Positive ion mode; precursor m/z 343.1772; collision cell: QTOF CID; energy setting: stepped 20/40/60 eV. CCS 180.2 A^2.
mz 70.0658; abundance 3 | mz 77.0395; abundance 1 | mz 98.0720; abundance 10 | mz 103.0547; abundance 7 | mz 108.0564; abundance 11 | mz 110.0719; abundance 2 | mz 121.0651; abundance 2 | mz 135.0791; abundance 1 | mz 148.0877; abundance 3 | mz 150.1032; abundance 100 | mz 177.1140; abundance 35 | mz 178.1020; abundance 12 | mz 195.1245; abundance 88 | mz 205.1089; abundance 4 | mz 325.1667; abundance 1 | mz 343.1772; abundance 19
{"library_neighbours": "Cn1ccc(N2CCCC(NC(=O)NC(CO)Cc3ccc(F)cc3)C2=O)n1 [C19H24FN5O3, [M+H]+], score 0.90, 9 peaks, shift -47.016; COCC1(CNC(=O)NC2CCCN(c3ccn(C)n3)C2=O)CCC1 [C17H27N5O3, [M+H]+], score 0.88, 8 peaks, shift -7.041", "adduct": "[M+H]+", "formula": "C18H22N4O3", "fragments": "205.1089 C10H13N4O+; 195.1245 C9H15N4O+; 177.1140 C9H13N4+; 150.1032 C8H12N3+; 148.0877 C8H10N3+; 108.0564 C5H6N3+; 103.0547 C8H7+; 98.0720 C4H8N3+", "smiles": "c1cccc(CC(O)C(=O)NC2CCCN(c3ccn(C)n3)C2=O)c1", "name": "(2S)-2-hydroxy-N-[1-(1-methyl-1H-pyrazol-3-yl)-2-oxopiperidin-3-yl]-3-phenylpropanamide"}
